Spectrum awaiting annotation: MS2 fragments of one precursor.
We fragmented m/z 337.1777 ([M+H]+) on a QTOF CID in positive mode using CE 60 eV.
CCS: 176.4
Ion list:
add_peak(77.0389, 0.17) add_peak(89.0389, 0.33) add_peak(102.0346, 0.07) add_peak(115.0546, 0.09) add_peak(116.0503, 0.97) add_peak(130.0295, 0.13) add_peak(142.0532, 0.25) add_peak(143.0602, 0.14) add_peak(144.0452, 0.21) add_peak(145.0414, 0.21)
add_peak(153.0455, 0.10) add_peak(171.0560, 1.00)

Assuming [M+H]+, what neutral mass results? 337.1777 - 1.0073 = 336.1704 Da.
Formula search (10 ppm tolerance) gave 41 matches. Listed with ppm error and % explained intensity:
C18H20N6O +1.7 ppm, 100%
C15H21FN6O2 -1.7 ppm, 97%
C16H25N4O2P -3.2 ppm, 97%
Equal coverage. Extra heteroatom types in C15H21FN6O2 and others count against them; C18H20N6O stands (+1.7 ppm, RDBE 12).
Annotated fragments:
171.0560 C10H7N2O+, loss of C8H14N4
153.0455 C10H5N2+, loss of C8H16N4O
145.0414 C8H5N2O+, loss of C10H16N4
143.0602 C9H7N2+, loss of C9H14N4O
142.0532 C9H6N2+, loss of C9H15N4O
77.0389 C6H5+, loss of C12H16N6O; phenyl
Record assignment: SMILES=O=C(c1ccnn1-c1ccccc1)N1CCCC(Cn2cncn2)C1; formula=C18H20N6O
